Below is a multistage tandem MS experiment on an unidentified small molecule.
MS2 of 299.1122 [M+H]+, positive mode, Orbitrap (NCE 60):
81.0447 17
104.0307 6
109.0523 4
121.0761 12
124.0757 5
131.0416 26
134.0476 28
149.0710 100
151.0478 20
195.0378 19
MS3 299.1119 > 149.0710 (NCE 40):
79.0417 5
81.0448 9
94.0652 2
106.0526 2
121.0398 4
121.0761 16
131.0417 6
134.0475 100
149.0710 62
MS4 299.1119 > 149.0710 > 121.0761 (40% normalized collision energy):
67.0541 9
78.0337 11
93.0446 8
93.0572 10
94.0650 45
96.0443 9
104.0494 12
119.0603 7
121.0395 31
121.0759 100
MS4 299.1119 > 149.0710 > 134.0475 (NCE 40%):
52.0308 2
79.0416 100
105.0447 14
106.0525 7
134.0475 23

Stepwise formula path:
C13H14F3N4O+ -(C5H5F3N2)-> C8H9N2O+ -(CO)-> C7H9N2+
C13H14F3N4O+ -(C5H5F3N2)-> C8H9N2O+ -(CH3)-> C7H6N2O+
FORMULA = C13H13F3N4O
SMILES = CCc1ccncc1NC(=O)c1ccn(CC(F)(F)F)n1
